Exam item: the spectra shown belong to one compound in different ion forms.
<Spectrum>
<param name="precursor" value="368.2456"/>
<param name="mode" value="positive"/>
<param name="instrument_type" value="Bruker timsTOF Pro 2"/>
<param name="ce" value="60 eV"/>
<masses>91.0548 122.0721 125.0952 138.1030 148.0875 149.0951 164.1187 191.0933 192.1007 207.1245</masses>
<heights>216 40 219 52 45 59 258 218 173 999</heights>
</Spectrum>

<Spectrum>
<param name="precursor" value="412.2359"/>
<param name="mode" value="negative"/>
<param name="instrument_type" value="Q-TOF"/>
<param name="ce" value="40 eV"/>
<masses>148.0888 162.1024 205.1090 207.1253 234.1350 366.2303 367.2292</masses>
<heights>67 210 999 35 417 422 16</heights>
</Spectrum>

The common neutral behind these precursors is 367.2383 from 368.2456 as [M+H]+; 367.2377 from 412.2359 as [M+HCOO]-.
Formula	C21H29N5O
Fragments	from the [M+HCOO]- precursor, 366.2303 C21H28N5O-; 234.1350 C11H16N5O-; 205.1090 C10H13N4O-; 162.1024 C9H12N3-; 148.0888 C8H10N3-
Smiles	C1Cc2nnc(C(C)C)n2CC1NC(=O)N1CC(CC)(c2ccccc2)C1
Name	3-ethyl-3-phenyl-N-[3-(propan-2-yl)-5H,6H,7H,8H-[1,2,4]triazolo[4,3-a]pyridin-6-yl]azetidine-1-carboxamide
